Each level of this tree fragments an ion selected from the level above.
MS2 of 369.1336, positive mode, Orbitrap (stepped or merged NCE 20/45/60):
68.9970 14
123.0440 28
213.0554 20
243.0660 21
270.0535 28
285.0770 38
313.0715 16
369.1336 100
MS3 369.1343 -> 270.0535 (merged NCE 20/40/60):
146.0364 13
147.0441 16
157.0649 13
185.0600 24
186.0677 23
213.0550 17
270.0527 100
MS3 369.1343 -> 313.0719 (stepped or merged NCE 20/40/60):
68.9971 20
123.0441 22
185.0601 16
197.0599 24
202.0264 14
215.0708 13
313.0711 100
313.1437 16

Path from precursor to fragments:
C21H21O6+ -(C6H11O)-> C15H10O5+
C21H21O6+ -(C4H8)-> C17H13O6+
{"adduct": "[M+H]+", "formula": "C21H20O6", "class": "Hydroxyisoflavonoids", "name": "Glycycoumarin", "smiles": "COc1c(CC=C(C)C)c(O)cc2oc(=O)c(-c3ccc(O)cc3O)cc12", "main_family": "Fabaceae"}
